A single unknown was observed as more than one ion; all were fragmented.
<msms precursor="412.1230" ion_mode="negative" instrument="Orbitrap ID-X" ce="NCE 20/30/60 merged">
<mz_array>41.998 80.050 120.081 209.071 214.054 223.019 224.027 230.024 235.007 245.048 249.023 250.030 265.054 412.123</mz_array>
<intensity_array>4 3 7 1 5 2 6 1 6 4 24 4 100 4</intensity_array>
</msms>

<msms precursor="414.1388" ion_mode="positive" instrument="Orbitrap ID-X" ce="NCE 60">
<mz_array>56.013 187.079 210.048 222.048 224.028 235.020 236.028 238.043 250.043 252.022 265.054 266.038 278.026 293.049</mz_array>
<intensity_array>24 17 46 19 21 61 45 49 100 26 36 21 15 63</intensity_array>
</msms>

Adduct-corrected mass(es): 413.1303 from 412.1230 as [M-H]-, 413.1315 from 414.1388 as [M+H]+.
{"formula": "C22H21ClFN3O2", "fragments": "from the [M-H]- precursor, 245.048 C13H10ClN2O-; 41.998 CNO-", "smiles": "Cc1ccc(C)c(NC(=O)N2CCc3c(c(=O)c4ccc(Cl)c(F)c4n3C)C2)c1"}
